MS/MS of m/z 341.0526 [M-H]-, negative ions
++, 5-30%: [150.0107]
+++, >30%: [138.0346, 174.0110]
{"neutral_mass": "342.0594", "candidate_formulas": "C18H15ClN2OS (+1.5 ppm), C16H20ClO2PS (-3.3 ppm), C16H11FN4O2S (+3.5 ppm), C13H12F6N2S (-7.8 ppm); 120 CHNOPSFCl formulas within 10 ppm", "formula": "C18H15ClN2OS", "precursor_ion": "C18H14ClN2OS-", "rdbe": "12", "smiles": "Cc1sc(CNC(=O)c2ccccc2)nc1-c1ccc(Cl)cc1", "instrument": "Bruker timsTOF Pro 2", "collision_energy": "60 eV", "ccs": "188.4"}
